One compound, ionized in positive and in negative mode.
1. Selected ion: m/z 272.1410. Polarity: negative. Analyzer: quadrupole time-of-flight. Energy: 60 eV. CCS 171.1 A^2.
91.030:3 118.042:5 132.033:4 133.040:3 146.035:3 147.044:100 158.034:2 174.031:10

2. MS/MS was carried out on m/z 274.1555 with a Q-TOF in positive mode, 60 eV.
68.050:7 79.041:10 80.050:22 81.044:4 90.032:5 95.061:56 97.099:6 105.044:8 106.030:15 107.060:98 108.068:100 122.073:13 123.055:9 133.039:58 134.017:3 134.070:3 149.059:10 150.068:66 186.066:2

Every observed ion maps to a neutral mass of 273.1483 from 272.1410 as [M-H]-, 273.1482 from 274.1555 as [M+H]+.
{"formula": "C15H19N3O2", "fragments": "from the [M+H]+ precursor, 150.068 C7H8N3O+, 133.039 C7H5N2O+, 122.073 C6H8N3+, 107.060 C6H7N2+, 80.050 C5H6N+", "smiles": "O=C(Nc1ccc2[nH]c(=O)[nH]c2c1)C1CCCCCC1", "name": "N-(2-oxo-2,3-dihydro-1H-1,3-benzodiazol-5-yl)cycloheptanecarboxamide"}
